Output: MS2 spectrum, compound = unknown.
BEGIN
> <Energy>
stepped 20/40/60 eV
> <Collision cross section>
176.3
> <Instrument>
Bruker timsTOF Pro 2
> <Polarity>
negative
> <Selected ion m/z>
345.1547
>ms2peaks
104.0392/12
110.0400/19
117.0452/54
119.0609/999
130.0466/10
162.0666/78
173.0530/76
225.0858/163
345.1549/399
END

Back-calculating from [M-H]-, 345.1547 + 1.0073 yields a neutral mass of 346.1620 Da.
Formula: C15H21F3N4O2, +0.9 ppm, RDBE 6 (one of 57 candidates at 10 ppm).
MS2 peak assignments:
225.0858 C8H12F3N2O2-, loss of C7H8N2
173.0530 C7H7F2N2O-, loss of C8H13FN2O
162.0666 C8H8N3O-, loss of C7H12F3NO
119.0609 C7H7N2-, loss of C8H13F3N2O2
117.0452 C7H5N2-, loss of C8H15F3N2O2
Parts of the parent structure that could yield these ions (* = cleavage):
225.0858 *NC(=O)N1CCC(OC)(C(F)(F)F)CC1
162.0666 *C(=O)NC1CCCc2cn[nH]c21
119.0609 *C1CCCc2cn[nH]c21
The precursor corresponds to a C15H21F3N4O2 species with structure c12[nH]ncc1CCCC2NC(=O)N1CCC(OC)(C(F)(F)F)CC1.
